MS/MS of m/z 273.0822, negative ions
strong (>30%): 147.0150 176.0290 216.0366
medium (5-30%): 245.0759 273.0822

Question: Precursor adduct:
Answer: [M-H]-
Question: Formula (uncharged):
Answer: C13H14N4OS
Question: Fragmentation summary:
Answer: 245.0759 C13H13N2OS-; 216.0366 C11H8N2OS-; 176.0290 C8H6N3S-
Question: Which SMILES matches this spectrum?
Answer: O=C(Nc1snnc1-c1ccccc1)C1CCCN1
Question: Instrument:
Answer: Orbitrap ID-X
Question: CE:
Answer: NCE 30%
